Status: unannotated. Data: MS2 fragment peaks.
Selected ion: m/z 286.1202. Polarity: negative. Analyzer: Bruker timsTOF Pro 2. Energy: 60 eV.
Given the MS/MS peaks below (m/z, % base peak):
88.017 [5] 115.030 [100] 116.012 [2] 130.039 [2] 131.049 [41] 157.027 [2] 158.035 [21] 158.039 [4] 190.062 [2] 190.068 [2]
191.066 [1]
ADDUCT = [M-H]-
FORMULA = C15H17N3O3
SMILES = COC(=O)c1cccc2[nH]c(NC(=O)C3CC(C)C3)nc12
